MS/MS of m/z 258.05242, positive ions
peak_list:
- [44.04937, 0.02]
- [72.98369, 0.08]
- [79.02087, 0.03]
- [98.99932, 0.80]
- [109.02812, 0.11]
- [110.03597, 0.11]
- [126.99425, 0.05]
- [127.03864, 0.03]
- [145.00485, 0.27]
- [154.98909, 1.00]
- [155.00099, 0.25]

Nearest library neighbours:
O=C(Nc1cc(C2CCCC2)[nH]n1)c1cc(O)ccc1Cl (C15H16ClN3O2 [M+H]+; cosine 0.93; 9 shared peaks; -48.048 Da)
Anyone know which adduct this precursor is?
[M+H]+
Chemical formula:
C11H12ClNO4
Precursor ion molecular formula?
C11H13ClNO4+
Top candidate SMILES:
C(=O)(O)CCN(C)C(=O)c1cc(O)ccc1Cl
Instrument:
Orbitrap ID-X
CE:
60% (normalized)
